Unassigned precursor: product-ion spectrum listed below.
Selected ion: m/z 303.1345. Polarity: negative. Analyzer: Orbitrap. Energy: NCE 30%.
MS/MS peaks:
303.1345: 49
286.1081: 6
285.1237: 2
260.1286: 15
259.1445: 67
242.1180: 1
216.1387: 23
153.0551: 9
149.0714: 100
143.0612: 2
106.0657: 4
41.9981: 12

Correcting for [M-H]-, the parent compound comes out at 303.1345 + 1.0073 = 304.1418 Da.
Formula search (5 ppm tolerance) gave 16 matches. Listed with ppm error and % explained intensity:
C14H22F2N2OS -1.0 ppm, 71%
C11H21ClN6O2 +1.1 ppm, 90%
C10H21N6O3P +1.6 ppm, 99%
C16H20N2O4 -1.7 ppm, 100%
C9H20N8O2S -4.0 ppm, 86%
The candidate C16H20N2O4 wins on explained fragment intensity; error -1.7 ppm, RDBE 8.
Fragment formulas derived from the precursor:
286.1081 C16H16NO4-, loss of ammonia (H3N)
260.1286 C15H18NO3-, loss of isocyanic acid (CHNO)
259.1445 C15H19N2O2-, loss of carbon dioxide (CO2)
216.1387 C14H18NO-, loss of C2HNO3
153.0551 C8H9O3-, loss of C8H10N2O
149.0714 C8H9N2O-, loss of C8H10O3
106.0657 C7H8N-, loss of C9H11NO4
41.9981 CNO-, loss of C15H19NO3; cyanate
Interpreted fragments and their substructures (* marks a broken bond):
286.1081 *C(=O)Cc1ccc(NC(=O)C2CCCC(C(=O)O)C2)cc1
260.1286 *Cc1ccc(NC(=O)C2CCCC(C(=O)O)C2)cc1
259.1445 *C1CCCC(C(=O)Nc2ccc(CC(N)=O)cc2)C1
216.1387 *Cc1ccc(NC(=O)C2CCCC(*)C2)cc1
Record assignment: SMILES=c1cc(NC(=O)C2CCCC(C(=O)O)C2)ccc1CC(N)=O; formula=C16H20N2O4
